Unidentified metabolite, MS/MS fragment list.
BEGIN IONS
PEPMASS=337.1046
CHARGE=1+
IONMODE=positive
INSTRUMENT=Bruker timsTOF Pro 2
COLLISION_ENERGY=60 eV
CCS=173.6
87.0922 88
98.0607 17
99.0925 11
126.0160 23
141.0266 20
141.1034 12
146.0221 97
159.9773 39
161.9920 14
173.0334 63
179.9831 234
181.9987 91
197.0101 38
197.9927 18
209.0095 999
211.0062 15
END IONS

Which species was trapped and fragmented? [M+H]+. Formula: C13H16ClF3N4O. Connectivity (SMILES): O=C(CCNc1ncc(C(F)(F)F)cc1Cl)N1CCNCC1. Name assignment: 3-{[3-chloro-5-(trifluoromethyl)pyridin-2-yl]amino}-1-(piperazin-1-yl)propan-1-one.
